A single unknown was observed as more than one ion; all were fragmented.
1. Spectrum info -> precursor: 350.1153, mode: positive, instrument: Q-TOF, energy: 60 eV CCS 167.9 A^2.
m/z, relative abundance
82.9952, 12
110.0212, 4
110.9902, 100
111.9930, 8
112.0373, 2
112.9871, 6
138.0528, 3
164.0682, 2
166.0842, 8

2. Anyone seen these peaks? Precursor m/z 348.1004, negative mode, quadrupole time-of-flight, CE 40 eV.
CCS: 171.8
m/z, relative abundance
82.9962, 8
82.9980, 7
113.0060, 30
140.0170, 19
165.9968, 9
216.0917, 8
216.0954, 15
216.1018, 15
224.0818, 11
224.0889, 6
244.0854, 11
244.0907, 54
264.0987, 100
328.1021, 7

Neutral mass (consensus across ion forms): 349.1080 from 350.1153 as [M+H]+, 349.1077 from 348.1004 as [M-H]-
{"formula": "C14H18F3N3O2S", "fragments": "from the [M-H]- precursor, 244.0907 C10H12F2N3O2-, 216.0954 C9H12F2N3O-, 165.9968 C7H4NO2S-, 140.0170 C6H6NOS-, 113.0060 C5H5OS-", "smiles": "O=C(CNC(=O)c1ccsc1)NCC1CCN(CC(F)(F)F)C1"}
